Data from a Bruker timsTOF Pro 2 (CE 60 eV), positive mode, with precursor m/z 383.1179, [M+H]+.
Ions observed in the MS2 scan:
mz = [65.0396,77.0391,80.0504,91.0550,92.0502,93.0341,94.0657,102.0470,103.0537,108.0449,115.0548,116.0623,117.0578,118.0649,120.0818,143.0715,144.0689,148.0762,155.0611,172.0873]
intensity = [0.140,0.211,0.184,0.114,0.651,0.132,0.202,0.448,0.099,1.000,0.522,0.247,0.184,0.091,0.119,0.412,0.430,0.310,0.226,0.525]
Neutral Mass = 382.1100
Formula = C19H18N4O3S
Smiles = CCC(=O)Nc1ccc(S(=O)(=O)Nc2ccc(-c3ccccc3)nn2)cc1
Name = N-{4-[(6-phenylpyridazin-3-yl)sulfamoyl]phenyl}propanamide
